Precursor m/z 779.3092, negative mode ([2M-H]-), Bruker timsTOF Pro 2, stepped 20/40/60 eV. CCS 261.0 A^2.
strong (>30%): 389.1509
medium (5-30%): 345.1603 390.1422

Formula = C23H22N2O4
Fragments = 389.1509 C23H21N2O4-, 345.1603 C22H21N2O2-
Smiles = Cc1ccc(-c2cnc(-c3ccccc3C(=O)N3CCC(C(=O)O)CC3)o2)cc1
